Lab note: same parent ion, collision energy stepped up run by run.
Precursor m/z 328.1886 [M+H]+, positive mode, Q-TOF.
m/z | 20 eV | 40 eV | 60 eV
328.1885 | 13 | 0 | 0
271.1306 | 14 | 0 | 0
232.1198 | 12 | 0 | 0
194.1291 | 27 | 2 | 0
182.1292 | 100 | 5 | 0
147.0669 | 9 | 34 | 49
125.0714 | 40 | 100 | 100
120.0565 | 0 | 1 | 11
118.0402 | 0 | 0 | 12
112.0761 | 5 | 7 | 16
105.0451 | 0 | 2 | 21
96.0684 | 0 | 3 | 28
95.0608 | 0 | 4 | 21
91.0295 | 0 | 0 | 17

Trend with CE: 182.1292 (C9H16N3O+) dominant early, 125.0714 (C6H9N2O+) dominant late.
{"fragments": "271.1306 C13H15N6O+, 232.1198 C11H14N5O+, 194.1291 C10H16N3O+, 182.1292 C9H16N3O+, 147.0669 C7H7N4+, 125.0714 C6H9N2O+, 120.0565 C6H6N3+, 118.0402 C6H4N3+", "formula": "C16H21N7O", "smiles": "C(#N)c1cc(C)nc(NCC2OCCN(C)C2c2ccnn2C)n1"}
